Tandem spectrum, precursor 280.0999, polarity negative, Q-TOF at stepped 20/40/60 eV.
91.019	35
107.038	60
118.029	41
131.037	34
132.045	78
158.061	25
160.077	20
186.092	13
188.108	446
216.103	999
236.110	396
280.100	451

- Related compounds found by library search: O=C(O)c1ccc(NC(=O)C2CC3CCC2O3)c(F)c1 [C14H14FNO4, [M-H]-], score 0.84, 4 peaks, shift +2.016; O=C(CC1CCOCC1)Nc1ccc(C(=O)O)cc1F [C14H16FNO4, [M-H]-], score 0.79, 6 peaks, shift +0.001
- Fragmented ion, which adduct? [M-H]-
- MolecularFormula: C14H16FNO4
- Write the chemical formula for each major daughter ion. 236.110 C13H15FNO2-, 216.103 C13H14NO2-, 188.108 C12H14NO-, 132.045 C8H6NO-, 107.038 C6H5NO-
- Proposed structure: O=C(CC1CCCCO1)Nc1ccc(C(=O)O)cc1F
